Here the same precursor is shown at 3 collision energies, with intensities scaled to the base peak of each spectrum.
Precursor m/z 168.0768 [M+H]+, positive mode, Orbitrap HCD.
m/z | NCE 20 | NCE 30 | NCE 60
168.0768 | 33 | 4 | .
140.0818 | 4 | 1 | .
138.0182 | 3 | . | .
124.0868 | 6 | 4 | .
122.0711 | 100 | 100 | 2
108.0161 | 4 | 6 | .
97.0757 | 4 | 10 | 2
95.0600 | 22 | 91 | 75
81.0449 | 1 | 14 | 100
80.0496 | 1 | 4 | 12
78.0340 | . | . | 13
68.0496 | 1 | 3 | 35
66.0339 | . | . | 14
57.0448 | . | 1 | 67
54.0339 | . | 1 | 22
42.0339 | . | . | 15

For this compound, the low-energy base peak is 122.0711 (C6H8N3+) and the high-energy base peak is 81.0449 (C4H5N2+).
1. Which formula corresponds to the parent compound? C7H9N3O2
2. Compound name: 6-Methyl-2-(methylamino)pyrimidine-4-carboxylic acid
3. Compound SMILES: CNc1nc(C)cc(C(=O)O)n1
